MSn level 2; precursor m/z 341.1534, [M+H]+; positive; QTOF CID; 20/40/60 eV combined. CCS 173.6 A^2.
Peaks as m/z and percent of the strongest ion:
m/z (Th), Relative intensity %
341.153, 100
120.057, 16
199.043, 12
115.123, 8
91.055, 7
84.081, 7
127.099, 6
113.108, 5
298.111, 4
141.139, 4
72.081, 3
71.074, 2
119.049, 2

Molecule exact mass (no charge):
340.1457
Formula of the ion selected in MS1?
C16H25N2O4S+
What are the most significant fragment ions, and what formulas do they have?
199.043 C9H11O3S+; 120.057 C8H8O+; 115.123 C6H15N2+; 91.055 C7H7+; 84.081 C5H10N+
Can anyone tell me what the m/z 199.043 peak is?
C9H11O3S+
Seeing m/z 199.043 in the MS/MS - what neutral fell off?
C7H14N2O
Chemical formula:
C16H24N2O4S
How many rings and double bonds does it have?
6
Detected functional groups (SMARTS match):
amide; tertiary amine; benzene ring; piperazine
Structure, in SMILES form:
CCN1CCN(C(=O)C(C)Oc2ccc(S(C)(=O)=O)cc2)CC1
